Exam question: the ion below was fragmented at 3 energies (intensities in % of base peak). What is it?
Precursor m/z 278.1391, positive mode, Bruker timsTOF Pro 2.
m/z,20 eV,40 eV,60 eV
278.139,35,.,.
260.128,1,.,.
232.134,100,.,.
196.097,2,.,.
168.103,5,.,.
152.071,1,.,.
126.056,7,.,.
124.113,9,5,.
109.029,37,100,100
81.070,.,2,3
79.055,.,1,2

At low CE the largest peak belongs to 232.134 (C14H18NO2+); by high CE, 109.029 (C6H5O2+) is largest.
adduct: [M+H]+
fragments: 232.134 C14H18NO2+; 109.029 C6H5O2+
formula: C15H19NO4
smiles: Cc1ccc(C(=O)N2C(C(=O)O)CC3CCCCC32)o1
name: 1-(5-methylfuran-2-carbonyl)-octahydro-1H-indole-2-carboxylic acid
